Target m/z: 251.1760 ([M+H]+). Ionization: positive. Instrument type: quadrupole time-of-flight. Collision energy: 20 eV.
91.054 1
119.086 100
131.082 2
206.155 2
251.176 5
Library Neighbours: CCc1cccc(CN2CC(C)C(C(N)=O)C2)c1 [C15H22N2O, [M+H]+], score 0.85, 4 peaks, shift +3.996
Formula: C14H22N2O2
Fragments: 119.086 C9H11+
Rdbe: 5
Smiles: COCCN(CC(N)=O)Cc1cc(C)ccc1C
Name: 2-{[(2,5-dimethylphenyl)methyl](2-methoxyethyl)amino}acetamide
